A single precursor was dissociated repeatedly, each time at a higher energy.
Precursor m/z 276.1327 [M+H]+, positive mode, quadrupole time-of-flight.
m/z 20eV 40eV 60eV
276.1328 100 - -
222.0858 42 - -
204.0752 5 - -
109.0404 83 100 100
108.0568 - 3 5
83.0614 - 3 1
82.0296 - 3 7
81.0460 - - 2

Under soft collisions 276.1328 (C12H17F3N3O+) leads; under hard collisions 109.0404 (C5H5N2O+) leads.
- Which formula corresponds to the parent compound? C12H16F3N3O
- Canonical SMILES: C(F)(F)(F)CCN(CC1CC1)C(=O)c1cnn(C)c1
